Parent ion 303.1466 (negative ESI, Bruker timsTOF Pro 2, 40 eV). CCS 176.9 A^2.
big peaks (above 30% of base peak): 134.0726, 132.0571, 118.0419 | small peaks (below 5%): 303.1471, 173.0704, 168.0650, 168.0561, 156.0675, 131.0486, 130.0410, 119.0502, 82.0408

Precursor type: [M-H]-. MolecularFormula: C15H20N4O3. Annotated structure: COCCN1CC(C(=O)Nc2nccnc2C2CC2)CC1=O.
